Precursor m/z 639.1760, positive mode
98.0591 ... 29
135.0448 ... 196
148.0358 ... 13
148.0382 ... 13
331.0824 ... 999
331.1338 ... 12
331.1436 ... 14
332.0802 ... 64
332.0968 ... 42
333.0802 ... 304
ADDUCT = [2M+Na]+
FORMULA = C15H17ClN2O3
PRECURSOR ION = C30H34Cl2N4NaO6+
GROUPS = amide, lactam, benzene ring, aryl chloride
SMILES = CC1CN(C(=O)CN2CCCC2=O)c2cccc(Cl)c2O1
INSTRUMENT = Bruker timsTOF Pro 2
COLLISION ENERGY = 60 eV
CCS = 243.4
